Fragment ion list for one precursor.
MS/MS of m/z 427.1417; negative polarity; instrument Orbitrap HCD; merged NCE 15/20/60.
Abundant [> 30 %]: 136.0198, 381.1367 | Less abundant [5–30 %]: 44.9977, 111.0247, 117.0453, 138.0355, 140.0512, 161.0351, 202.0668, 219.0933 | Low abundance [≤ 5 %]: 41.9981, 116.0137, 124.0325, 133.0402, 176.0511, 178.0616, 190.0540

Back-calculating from [M+HCOO]-, 427.1417 - 44.9982 yields a neutral mass of 382.1435 Da.
Elemental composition C20H19FN4O3 (-1.6 ppm, RDBE 13), picked from 58 formulas within 5 ppm.
Given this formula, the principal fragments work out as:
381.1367 C20H18FN4O3-, loss of formic acid from the adduct (CH2O2)
161.0351 C8H5N2O2-, loss of C13H15FN2O3
138.0355 C7H5FNO-, loss of C14H15N3O4
117.0453 C7H5N2-, loss of C14H15FN2O5
Substructure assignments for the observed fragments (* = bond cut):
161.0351 *C(=O)CNC(=O)c1cccnc1
138.0355 *c1noc2cc(F)ccc12
These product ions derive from O=C(NCC(=O)N1CCC(c2noc3cc(F)ccc23)CC1)c1cccnc1, molecular formula C20H19FN4O3.
